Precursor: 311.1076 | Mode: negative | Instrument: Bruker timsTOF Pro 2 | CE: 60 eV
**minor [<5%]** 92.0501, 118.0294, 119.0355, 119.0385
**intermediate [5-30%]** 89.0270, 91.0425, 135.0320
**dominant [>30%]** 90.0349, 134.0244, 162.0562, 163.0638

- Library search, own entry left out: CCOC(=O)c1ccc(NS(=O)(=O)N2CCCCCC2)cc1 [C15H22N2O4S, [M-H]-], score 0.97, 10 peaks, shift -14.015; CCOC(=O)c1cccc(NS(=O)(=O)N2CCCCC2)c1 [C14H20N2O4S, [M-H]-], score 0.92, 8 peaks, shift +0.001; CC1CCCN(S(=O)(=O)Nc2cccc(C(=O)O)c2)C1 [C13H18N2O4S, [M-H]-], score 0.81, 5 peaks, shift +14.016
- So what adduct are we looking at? [M-H]-
- So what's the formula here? C14H20N2O4S
- What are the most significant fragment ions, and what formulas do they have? 163.0638 C9H9NO2-; 162.0562 C9H8NO2-; 134.0244 C7H4NO2-; 91.0425 C6H5N-; 90.0349 C6H4N-
- Which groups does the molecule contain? ester; aniline nitrogen; sulfonamide; benzene ring; piperidine
- Propose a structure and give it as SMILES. O=S(=O)(Nc1ccc(C(=O)OCC)cc1)N1CCCCC1
